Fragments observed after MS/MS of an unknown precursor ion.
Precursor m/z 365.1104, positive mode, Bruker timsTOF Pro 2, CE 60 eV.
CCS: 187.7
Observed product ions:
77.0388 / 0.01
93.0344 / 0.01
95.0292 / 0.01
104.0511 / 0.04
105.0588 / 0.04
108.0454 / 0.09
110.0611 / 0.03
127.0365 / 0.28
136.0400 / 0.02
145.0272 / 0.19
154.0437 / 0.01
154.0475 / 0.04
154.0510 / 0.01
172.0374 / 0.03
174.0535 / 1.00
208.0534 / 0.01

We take [M+H]+, so the intact neutral weighs 365.1104 - 1.0073 = 364.1031 Da.
Taking C18H15F3N2O3 from the 131 candidates at 10 ppm (-1.0 ppm error, RDBE 11).
Main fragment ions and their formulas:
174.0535 C8H7F3N+, loss of C10H9NO3
145.0272 C9H5O2+, loss of C9H11F3N2O
Fragment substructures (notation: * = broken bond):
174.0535 *CN(*)c1cccc(C(F)(F)F)c1
ID: O=C(Nc1ccc(O)cc1)C1CC(=O)N(c2cccc(C(F)(F)F)c2)C1  FORMULA: C18H15F3N2O3
